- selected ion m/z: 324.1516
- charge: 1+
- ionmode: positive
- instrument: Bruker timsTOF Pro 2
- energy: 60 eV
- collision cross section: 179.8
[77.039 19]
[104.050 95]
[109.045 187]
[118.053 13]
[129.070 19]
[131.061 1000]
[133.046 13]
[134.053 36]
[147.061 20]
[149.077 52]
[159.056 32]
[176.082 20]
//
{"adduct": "[M+H]+", "formula": "C19H18FN3O", "smiles": "O=C(Cc1c[nH]c2ncccc12)NC1CCCc2ccc(F)cc21", "name": "N-[(1S)-7-fluoro-1,2,3,4-tetrahydronaphthalen-1-yl]-2-{1H-pyrrolo[2,3-b]pyridin-3-yl}acetamide"}
